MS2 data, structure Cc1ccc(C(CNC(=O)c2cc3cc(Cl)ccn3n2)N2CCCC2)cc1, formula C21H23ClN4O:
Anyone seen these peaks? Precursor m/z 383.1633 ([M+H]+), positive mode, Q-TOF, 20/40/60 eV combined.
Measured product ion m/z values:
116.0378|4
123.9958|11
151.0066|19
179.0017|100
294.0805|3
312.0913|72
383.1645|16
